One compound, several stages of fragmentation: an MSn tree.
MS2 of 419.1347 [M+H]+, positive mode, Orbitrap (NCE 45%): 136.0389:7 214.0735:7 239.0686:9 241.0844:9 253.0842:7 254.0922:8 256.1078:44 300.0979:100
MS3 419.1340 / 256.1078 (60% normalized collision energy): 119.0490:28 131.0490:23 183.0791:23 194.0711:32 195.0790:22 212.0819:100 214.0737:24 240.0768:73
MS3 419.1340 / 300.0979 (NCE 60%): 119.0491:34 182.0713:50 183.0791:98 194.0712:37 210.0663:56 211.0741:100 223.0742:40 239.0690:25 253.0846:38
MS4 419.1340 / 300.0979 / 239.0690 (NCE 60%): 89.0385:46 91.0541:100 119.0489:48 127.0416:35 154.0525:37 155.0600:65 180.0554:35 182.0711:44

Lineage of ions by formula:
C22H19N4O5+, minus C8H5NO3 gives C14H14N3O2+
1. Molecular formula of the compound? C22H18N4O5
2. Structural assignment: COc1ccc(-c2ccnc3cc(C(=O)Nc4ccc5c(c4)OCO5)nn23)cc1OC
3. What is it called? N-(2H-1,3-BENZODIOXOL-5-YL)-7-(3,4-DIMETHOXYPHENYL)PYRAZOLO[1,5-A]PYRIMIDINE-2-CARBOXAMIDE
